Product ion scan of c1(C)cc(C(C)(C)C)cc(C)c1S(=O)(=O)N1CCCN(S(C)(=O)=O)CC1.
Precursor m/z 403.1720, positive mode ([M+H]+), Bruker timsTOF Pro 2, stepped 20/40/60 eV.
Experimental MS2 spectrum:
mz=91.0547 | intensity=4.9
mz=98.0843 | intensity=11.3 | ann=C5H10N2+
mz=105.0704 | intensity=10.7 | ann=C8H9+
mz=107.0860 | intensity=2.3 | ann=C8H11+
mz=119.0862 | intensity=24.1
mz=121.1016 | intensity=4.3
mz=131.0862 | intensity=19.3
mz=133.1017 | intensity=16.3
mz=146.1096 | intensity=20.6 | ann=C11H14+
mz=159.1171 | intensity=2.3 | ann=C12H15+
mz=161.1332 | intensity=100.0 | ann=C12H17+
mz=177.0698 | intensity=15.5
mz=189.1390 | intensity=7.0
mz=225.0949 | intensity=11.7 | ann=C12H17O2S+
mz=241.0316 | intensity=18.7
mz=403.1728 | intensity=40.0 | ann=C18H31N2O4S2+
CCS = 190.8
